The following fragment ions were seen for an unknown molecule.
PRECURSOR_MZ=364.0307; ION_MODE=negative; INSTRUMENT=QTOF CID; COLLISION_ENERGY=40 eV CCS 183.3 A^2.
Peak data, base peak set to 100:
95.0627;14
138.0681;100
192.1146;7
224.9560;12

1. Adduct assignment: [M-H]-
2. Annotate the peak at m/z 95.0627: C5H7N2-
3. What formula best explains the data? C15H16BrN3O3
4. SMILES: Cc1cc(C(=O)NC(CC(=O)O)c2cccc(Br)c2)n(C)n1
